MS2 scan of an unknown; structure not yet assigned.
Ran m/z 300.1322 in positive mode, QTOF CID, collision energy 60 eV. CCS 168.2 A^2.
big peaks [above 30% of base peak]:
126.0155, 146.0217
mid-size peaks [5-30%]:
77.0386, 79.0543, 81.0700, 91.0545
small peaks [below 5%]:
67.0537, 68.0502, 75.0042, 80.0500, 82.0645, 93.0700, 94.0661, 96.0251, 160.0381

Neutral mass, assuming [M+H]+: 300.1322 - 1.0073 = 299.1249 Da.
30 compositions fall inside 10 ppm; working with C14H16F3N3O (+1.3 ppm; RDBE 7).
Consistent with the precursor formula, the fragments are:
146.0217 C6H3F3N+, loss of C8H14N2O
126.0155 C6H2F2N+, loss of C8H15FN2O
91.0545 C7H7+, loss of C7H10F3N3O
81.0700 C6H9+, loss of C8H8F3N3O
80.0500 C5H6N+, loss of C9H11F3N2O
79.0543 C6H7+, loss of C8H10F3N3O
77.0386 C6H5+, loss of C8H12F3N3O
Which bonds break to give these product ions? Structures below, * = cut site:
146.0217 *c1cc(C(F)(F)F)ccn1
We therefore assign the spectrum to NC1CN(C(=O)c2cc(C(F)(F)F)ccn2)CC12CCC2, a compound of formula C14H16F3N3O.
